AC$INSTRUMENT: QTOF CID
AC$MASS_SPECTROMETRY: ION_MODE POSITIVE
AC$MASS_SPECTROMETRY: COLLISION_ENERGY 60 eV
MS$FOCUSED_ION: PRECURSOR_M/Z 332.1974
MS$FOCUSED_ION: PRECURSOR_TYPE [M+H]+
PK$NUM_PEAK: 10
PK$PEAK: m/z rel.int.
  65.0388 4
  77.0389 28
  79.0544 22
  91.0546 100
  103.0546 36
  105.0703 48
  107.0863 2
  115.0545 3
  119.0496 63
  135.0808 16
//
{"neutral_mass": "331.1896", "fragments": "119.0496 C8H7O+, 105.0703 C8H9+, 103.0546 C8H7+, 91.0546 C7H7+, 77.0389 C6H5+", "diagnostic_ions": "91.0546 = benzyl/tropylium; 77.0389 = phenyl", "formula": "C18H25N3O3", "smiles": "CCn1cc(OC2COCC2NCc2ccc(COC)cc2)cn1"}
